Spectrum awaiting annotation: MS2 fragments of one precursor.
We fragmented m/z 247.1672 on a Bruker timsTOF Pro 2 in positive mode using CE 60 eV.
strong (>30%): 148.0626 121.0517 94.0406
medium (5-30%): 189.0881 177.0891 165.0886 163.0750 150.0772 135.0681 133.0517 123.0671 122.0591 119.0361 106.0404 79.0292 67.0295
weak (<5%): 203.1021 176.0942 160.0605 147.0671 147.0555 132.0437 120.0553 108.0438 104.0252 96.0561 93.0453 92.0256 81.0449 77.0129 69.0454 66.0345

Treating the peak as [M+H]+ leaves a neutral of 247.1672 - 1.0073 = 246.1599 Da.
My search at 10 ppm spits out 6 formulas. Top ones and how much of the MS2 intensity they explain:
C14H21F3 +1.6 ppm, 10%
C9H19FN6O -2.1 ppm, 7%
C12H18N6 +2.6 ppm, 97%
C11H22N2O4 +8.0 ppm, 12%
Looks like C12H18N6 is the answer: fragments fit, +2.6 ppm, RDBE 7.
Candidate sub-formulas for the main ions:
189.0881 C8H9N6+, loss of C4H10
177.0891 C7H9N6+, loss of C5H10
150.0772 C6H8N5+, loss of C6H11N
148.0626 C6H6N5+, loss of C6H13N
119.0361 C5H3N4+, loss of C7H16N2
The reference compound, CC1CCCCN1c1nc(N)nc2c1cnn2C, has the formula C12H18N6.
